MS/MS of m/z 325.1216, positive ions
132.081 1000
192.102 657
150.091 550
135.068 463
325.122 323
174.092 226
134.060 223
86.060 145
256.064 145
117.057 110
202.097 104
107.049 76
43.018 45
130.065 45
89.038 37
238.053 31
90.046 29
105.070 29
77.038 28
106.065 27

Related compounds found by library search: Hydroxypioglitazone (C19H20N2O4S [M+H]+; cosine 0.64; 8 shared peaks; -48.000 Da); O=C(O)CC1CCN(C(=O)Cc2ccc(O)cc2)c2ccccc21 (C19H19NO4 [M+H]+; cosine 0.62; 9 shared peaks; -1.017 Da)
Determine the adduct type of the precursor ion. [M+H]+
Suggest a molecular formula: C15H20N2O4S
Q: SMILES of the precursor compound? CC(=O)N1CCc2cc(C)c(S(=O)(=O)N3CCOCC3)cc21
Proposed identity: 1-[5-METHYL-6-(MORPHOLINE-4-SULFONYL)-2,3-DIHYDRO-1H-INDOL-1-YL]ETHAN-1-ONE
Which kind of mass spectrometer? Orbitrap ID-X, MSn scans merged into one pseudo-MS2
Which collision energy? merged NCE 20/30/40/60
